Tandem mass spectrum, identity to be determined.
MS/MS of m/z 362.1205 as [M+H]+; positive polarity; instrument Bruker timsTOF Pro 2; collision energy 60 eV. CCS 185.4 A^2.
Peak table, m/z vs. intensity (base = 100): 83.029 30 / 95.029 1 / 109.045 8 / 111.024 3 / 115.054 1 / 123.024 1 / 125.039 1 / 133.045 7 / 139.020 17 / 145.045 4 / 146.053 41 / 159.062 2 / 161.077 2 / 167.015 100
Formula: C19H17F2NO4
Smiles: O=C(O)c1ccc(C(=O)NCC2CCOC2c2ccc(F)cc2)c(F)c1
